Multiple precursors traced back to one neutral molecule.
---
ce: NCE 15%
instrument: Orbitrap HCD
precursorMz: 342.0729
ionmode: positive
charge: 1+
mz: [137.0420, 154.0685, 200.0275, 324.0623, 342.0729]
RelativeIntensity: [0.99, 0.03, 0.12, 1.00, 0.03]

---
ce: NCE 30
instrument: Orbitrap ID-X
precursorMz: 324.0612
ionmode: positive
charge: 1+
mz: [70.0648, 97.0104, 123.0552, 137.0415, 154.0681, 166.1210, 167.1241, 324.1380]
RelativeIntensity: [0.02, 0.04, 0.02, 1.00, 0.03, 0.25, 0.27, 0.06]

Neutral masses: 341.0656 from 342.0729 as [M+H]+; 341.0645 from 324.0612 as [M+H-H2O]+.
1. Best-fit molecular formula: C16H17ClFNO2S
2. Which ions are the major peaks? from the [M+H]+ precursor, 324.0623 C16H16ClFNOS+, 200.0275 C9H8ClFNO+, 154.0685 C8H12NS+, 137.0420 C8H9S+
3. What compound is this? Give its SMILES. CC(O)(CNC(=O)Cc1c(F)cccc1Cl)Cc1ccsc1
4. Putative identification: 2-(2-chloro-6-fluorophenyl)-N-{2-hydroxy-2-[(thiophen-3-yl)methyl]propyl}acetamide
